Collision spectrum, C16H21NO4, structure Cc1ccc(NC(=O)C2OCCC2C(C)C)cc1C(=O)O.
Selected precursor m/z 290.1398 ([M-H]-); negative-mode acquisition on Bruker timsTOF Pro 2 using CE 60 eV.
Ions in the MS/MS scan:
156.103(100)
146.060(2)
145.055(2)
144.045(2)
138.090(6)
132.055(4)
132.044(2)
126.092(10)
121.052(3)
106.066(82)
104.050(19)
97.031(2)
72.010(38)
